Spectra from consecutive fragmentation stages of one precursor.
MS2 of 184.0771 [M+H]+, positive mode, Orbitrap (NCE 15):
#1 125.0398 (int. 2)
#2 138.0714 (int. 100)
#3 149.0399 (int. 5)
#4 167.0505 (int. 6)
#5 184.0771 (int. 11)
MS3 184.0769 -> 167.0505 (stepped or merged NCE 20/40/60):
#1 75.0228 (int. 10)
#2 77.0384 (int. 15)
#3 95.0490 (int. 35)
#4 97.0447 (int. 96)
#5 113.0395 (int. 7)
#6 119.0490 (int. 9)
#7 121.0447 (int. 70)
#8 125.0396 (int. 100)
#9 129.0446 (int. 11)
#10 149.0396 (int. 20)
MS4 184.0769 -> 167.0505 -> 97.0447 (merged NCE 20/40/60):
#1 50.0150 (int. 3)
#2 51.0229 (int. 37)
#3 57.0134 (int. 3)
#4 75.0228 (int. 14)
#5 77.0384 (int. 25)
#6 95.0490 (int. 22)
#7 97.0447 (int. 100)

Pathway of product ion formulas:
C9H11FNO2+ -(H3N)-> C9H8FO2+ -(C3H2O2)-> C6H6F+
Top-ranked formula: C9H10FNO2
Name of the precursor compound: p-FLUOROPHENYLALANINE
Resolved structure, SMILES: NC(Cc1ccc(F)cc1)C(=O)O
